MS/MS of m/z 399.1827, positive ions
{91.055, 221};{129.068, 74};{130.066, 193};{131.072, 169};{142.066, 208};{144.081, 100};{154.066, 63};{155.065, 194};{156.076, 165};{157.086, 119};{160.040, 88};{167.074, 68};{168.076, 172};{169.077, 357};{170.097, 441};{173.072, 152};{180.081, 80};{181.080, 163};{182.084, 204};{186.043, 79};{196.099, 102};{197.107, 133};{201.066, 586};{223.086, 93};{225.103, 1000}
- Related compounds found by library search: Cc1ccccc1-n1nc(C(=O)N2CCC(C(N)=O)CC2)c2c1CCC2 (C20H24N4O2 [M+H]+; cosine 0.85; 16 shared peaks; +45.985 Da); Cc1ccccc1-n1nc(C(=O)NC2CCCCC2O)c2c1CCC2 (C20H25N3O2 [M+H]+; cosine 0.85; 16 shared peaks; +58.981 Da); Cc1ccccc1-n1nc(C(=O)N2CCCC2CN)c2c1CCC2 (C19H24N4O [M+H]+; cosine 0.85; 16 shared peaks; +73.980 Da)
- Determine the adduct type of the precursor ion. [M+H]+
- Formula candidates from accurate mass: C20H30O6S (-2.2 ppm), C24H22N4O2 (+2.9 ppm), C16H32ClFN4S2 (+3.3 ppm), C15H27F5O6 (+6.6 ppm), C18H27FN4O3S (-8.5 ppm); 104 CHNOPSFCl formulas within 10 ppm
- What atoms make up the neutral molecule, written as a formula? C24H22N4O2
- Elemental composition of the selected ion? C24H23N4O2+
- Exercise: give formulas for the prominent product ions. 225.103 C14H13N2O+, 201.066 C11H9N2O2+, 169.077 C11H9N2+
- IHD? 16
- Structure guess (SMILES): c1(C(=O)Nc2cccc3c(=O)n(C)ccc23)nn(-c2ccccc2C)c2c1CCC2
- Instrument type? Bruker timsTOF Pro 2
- Collision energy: 60 eV
- Collision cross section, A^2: 207.1
